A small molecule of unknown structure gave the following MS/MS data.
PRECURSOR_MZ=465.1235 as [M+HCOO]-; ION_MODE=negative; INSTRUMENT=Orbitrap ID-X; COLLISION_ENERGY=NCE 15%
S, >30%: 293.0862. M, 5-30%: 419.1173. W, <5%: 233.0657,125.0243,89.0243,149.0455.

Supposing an [M+HCOO]- ion, M works out to 465.1235 - 44.9982 = 420.1253 Da.
Within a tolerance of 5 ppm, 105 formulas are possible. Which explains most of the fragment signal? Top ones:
C16H27F3O5S2 +0.2 ppm, 100%
C18H25FO8S -0.3 ppm, 100%
C14H16N10O6 -0.3 ppm, 100%
C17H24O12 -3.5 ppm, 100%
Equal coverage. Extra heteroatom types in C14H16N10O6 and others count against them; C17H24O12 stands (-3.5 ppm, RDBE 6).
Peak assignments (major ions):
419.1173 C17H23O12-, loss of formic acid from the adduct (CH2O2)
293.0862 C11H17O9-, loss of C7H8O5
233.0657 C9H13O7-, loss of C9H12O7
125.0243 C6H5O3-, loss of C12H20O11
89.0243 C3H5O3-, loss of C15H20O11
What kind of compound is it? Organic oxygen compounds > Organooxygen compounds > Carbohydrates and carbohydrate conjugates
We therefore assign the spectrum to Cc1occc(=O)c1OC1OC(COC2OCC(O)(CO)C2O)C(O)C(O)C1O, a compound of formula C17H24O12.
